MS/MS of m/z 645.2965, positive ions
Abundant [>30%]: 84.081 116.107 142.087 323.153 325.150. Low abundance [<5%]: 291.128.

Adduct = [2M+H]+
Formula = C17H23ClN2O2
Fragments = 323.153 C17H24ClN2O2+; 142.087 C7H12NO2+; 116.107 C6H14NO+
Diagnostic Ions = 84.081 = tetrahydropyridinium (piperidine type)
Rdbe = 7
Smiles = C1C(NC(=O)N2CCC(OC)CC2)CC1c1cccc(Cl)c1
Name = N-[3-(3-chlorophenyl)cyclobutyl]-4-methoxypiperidine-1-carboxamide
Instrument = Bruker timsTOF Pro 2
Collision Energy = stepped 20/40/60 eV
Ccs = 252.9
